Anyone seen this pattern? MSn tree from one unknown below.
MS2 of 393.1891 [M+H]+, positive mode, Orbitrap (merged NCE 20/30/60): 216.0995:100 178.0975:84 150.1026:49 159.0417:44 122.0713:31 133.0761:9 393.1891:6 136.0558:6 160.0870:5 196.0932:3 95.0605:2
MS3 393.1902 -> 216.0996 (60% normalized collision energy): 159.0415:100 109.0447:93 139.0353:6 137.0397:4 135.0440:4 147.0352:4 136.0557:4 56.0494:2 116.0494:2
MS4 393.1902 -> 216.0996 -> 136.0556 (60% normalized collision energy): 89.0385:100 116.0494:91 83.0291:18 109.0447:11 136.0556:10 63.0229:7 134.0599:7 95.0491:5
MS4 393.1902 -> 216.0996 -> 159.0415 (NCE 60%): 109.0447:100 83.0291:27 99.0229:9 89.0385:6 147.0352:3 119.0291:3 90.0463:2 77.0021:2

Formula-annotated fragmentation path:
C20H24F3N4O+ -(C9H11N3O)-> C11H13F3N+ -(C3H7N)-> C8H6F3+
formula	C20H23F3N4O
smiles	NCC1CCCn2ncc(C(=O)N(Cc3ccccc3C(F)(F)F)C3CC3)c21
